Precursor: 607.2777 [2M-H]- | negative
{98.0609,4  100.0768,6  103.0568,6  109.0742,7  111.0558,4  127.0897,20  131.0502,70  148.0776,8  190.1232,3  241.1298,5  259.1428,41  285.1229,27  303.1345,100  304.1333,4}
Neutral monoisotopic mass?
304.1423
Q: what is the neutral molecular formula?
C16H20N2O4
Which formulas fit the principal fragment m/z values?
148.0776 C9H10NO-, 127.0897 C6H11N2O-, 103.0568 C8H7-, 100.0768 C5H10NO-, 98.0609 C5H8NO-
Determine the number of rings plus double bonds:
8
SMILES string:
c1ccc(CCC(=O)N2CCNC(=O)C2(C)C)c(C(=O)O)c1
Instrument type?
Bruker timsTOF Pro 2
CE:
60 eV
Collision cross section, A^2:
244.9
